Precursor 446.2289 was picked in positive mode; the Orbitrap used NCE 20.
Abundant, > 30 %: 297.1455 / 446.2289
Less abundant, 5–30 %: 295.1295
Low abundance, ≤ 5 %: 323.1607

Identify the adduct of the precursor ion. [M+H]+. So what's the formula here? C24H27N7O2. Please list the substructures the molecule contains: methoxy, aniline nitrogen, benzene ring, piperazine, pyrazole, pyrimidine. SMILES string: n1cc2c(Nc3cccc(OC)c3)nc(N3CCN(c4ccccc4OC)CC3)nc2n1C.
